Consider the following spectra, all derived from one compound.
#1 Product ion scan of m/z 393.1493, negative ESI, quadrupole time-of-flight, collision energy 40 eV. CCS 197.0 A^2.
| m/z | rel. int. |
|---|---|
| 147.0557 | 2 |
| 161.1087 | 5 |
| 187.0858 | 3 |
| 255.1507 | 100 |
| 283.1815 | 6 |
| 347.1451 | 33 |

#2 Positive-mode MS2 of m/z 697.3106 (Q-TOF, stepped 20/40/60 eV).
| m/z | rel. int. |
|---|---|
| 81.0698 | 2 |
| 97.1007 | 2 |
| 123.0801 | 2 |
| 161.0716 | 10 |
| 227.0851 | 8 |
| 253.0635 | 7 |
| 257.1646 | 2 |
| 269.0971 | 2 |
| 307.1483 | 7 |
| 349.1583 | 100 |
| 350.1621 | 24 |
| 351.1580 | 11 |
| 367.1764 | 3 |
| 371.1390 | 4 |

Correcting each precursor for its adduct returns 348.1511 from 393.1493 as [M+HCOO]-; 348.1517 from 697.3106 as [2M+H]+.
1. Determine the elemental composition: C18H24N2O3S
2. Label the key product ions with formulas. from the [M+HCOO]- precursor, 347.1451 C18H23N2O3S-, 283.1815 C18H23N2O-, 255.1507 C16H19N2O-, 187.0858 C11H11N2O-, 161.1087 C10H13N2-
3. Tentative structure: Cc1ccc(NC(=O)CC2=CCCCC2)cc1N1CCCS1(=O)=O
